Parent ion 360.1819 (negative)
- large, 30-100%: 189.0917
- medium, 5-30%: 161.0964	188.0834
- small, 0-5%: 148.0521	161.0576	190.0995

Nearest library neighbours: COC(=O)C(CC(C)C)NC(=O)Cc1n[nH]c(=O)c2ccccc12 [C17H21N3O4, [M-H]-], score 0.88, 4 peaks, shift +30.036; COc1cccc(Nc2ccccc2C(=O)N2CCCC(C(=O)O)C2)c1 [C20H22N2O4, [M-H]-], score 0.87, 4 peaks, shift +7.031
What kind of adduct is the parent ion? [M-H]-
Candidate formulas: C20H27NO5 (+0.7 ppm), C17H28FNO6 (-2.5 ppm), C15H27F4NO4 (+4.3 ppm), C15H28ClF4N3 (-4.5 ppm), C17H31NO5S (-8.6 ppm); 45 CHNOPSFCl formulas within 10 ppm
Best-fit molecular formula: C20H27NO5
SMILES: COc1ccc(C2(C(=O)N3CCC(C(=O)O)C3)CCCCC2)cc1OC
Which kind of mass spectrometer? Bruker timsTOF Pro 2
Which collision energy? 60 eV
Collision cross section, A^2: 195.1
